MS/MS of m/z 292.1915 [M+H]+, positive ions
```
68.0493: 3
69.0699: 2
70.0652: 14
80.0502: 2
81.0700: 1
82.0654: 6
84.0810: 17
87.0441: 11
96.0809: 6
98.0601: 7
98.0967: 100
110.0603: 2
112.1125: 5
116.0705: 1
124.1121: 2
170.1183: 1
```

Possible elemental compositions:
C17H25NO3 (+2.7 ppm), C15H27F2NS (+3.4 ppm), C10H22FN7O2 (+8.0 ppm), C12H23F2N5O (-9.8 ppm); 10 CHNOPSFCl formulas within 10 ppm
Best-fit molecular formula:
C17H25NO3
Key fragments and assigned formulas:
112.1125 C7H14N+, 98.0967 C6H12N+, 98.0601 C5H8NO+, 96.0809 C6H10N+, 87.0441 C4H7O2+, 84.0810 C5H10N+, 82.0654 C5H8N+, 70.0652 C4H8N+
Are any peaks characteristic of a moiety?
84.0810 = tetrahydropyridinium (piperidine type)
Translate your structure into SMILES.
Cc1cccc(C)c1OC1CCN(CCCC(=O)O)CC1
Which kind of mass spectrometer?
Bruker timsTOF Pro 2
Collision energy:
60 eV
Collision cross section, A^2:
172.5
